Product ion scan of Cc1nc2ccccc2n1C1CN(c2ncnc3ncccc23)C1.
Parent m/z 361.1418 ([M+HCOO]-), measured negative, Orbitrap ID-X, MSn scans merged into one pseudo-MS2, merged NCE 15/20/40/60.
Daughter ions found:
{44.998, 1.00}
{118.041, 0.02}
{131.061, 0.17}
{145.052, 0.10}
{333.146, 0.10}
